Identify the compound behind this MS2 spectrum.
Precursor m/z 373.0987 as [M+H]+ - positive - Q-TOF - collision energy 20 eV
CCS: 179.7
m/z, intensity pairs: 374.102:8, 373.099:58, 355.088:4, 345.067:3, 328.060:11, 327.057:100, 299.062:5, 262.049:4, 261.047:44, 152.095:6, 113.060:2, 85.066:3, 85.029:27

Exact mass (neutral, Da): 372.0911. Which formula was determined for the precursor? C16H22ClN2O4S+. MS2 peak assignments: 327.057 C14H16ClN2O3S+; 261.047 C10H14ClN2O2S+; 85.029 C4H5O2+. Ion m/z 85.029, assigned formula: C4H5O2+. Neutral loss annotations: C2H6O (ethanol) to 327.057. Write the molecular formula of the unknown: C16H21ClN2O4S. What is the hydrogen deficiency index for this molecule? 7. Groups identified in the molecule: amide, sulfonamide, benzene ring, piperazine, aryl chloride. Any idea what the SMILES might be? CCOC1CC1C(=O)N1CCN(S(=O)(=O)c2ccccc2Cl)CC1.
